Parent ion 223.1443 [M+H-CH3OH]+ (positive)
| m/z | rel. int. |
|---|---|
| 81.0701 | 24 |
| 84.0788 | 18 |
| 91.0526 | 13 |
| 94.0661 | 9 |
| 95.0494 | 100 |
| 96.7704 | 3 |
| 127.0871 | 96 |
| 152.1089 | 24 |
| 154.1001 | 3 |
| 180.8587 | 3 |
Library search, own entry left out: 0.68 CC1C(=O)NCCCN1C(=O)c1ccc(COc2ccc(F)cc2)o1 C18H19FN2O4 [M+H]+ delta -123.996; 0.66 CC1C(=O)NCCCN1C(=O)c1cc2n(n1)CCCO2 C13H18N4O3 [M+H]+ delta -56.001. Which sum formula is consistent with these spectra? C13H22N2O3. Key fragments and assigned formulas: 152.1089 C9H14NO+, 127.0871 C6H11N2O+, 95.0494 C6H7O+, 94.0661 C6H8N+, 81.0701 C6H9+. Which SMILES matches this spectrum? COC1(CC(=O)N2CCCNC(=O)C2C)CCC1. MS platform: Bruker timsTOF Pro 2. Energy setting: 40 eV. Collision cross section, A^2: 144.8.
